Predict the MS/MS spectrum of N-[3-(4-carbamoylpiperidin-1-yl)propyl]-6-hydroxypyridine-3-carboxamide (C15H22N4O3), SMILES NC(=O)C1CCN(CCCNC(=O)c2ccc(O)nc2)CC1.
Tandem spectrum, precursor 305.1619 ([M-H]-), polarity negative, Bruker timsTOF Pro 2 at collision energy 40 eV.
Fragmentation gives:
94.029 100 C5H4NO-
127.089 7 C6H11N2O-
137.037 9 C6H5N2O2-
163.056 4
305.161 20 C15H21N4O3-
